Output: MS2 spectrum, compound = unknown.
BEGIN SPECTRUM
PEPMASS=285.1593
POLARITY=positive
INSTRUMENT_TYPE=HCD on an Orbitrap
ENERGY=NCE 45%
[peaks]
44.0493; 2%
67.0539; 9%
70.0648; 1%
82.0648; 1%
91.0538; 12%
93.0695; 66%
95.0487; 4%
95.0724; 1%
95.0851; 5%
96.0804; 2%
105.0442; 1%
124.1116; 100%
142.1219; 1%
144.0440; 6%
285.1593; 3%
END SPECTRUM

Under [M+H]+, neutral M equals 285.1593 - 1.0073 = 284.1520 Da.
Taking C17H20N2O2 from the 11 candidates at 5 ppm (-1.6 ppm error, RDBE 9).
Reading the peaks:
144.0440 C9H6NO+, loss of C8H15NO
124.1116 C8H14N+, loss of C9H7NO2
95.0851 C7H11+, loss of C10H10N2O2
95.0487 C6H7O+, loss of C11H14N2O
93.0695 C7H9+, loss of C10H12N2O2
91.0538 C7H7+, loss of C10H14N2O2
67.0539 C5H7+, loss of C12H14N2O2
Give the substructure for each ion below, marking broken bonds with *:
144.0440 *C(=O)c1c[nH]c2ccccc12
124.1116 *C1CC2CCC(C1)N2C
Hit: tropisetron, C17H20N2O2, CN1C2CCC1CC(OC(=O)c1c[nH]c3ccccc13)C2
